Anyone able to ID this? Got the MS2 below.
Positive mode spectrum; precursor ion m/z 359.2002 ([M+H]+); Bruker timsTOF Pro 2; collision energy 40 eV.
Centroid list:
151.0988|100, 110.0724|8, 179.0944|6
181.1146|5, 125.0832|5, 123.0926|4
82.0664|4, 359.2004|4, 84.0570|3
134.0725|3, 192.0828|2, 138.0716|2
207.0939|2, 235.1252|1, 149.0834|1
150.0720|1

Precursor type [M+H]+; M(neutral) = 359.2002 - 1.0073 = 358.1929 Da.
Of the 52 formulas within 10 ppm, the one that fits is C18H23FN6O (+3.3 ppm, RDBE 10).
Fragment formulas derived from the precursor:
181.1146 C10H14FN2+, loss of C8H10N4O
179.0944 C8H11N4O+, loss of C10H13FN2
84.0570 C3H6N3+, loss of C15H18FN3O
82.0664 C5H8N+, loss of C13H16FN5O
Assign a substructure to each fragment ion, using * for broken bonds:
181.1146 *N1CCN(c2ccc(F)cc2)CC1
179.0944 *C(=O)C1Cn2c(C)nnc2CN1C
84.0570 *c1nnc(C)n1*
Structure: Cc1nnc2n1CC(C(=O)N1CCN(c3ccc(F)cc3)CC1)N(C)C2 (C18H23FN6O).
